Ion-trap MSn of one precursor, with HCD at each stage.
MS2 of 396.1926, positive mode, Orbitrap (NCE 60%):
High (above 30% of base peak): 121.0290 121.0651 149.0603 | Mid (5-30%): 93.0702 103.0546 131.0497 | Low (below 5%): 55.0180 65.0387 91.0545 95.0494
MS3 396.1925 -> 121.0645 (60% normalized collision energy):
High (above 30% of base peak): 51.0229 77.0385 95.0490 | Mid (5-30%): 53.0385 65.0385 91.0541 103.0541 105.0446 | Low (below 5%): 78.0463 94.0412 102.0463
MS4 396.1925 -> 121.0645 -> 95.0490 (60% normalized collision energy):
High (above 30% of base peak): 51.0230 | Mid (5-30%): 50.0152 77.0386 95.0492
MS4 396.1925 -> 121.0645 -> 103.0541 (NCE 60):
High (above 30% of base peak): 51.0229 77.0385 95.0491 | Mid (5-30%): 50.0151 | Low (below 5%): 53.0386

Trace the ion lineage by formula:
C22H26N3O4+ -(C14H17N3O3)-> C8H9O+ -(C2H2)-> C6H7O+
C22H26N3O4+ -(C14H17N3O3)-> C8H9O+ -(H2O)-> C8H7+
Adduct	[M+H]+
Formula	C22H25N3O4
Smiles	CCOc1ccccc1C(=O)N1CCCC1C(=O)Nc1cccc(C(=O)NC)c1
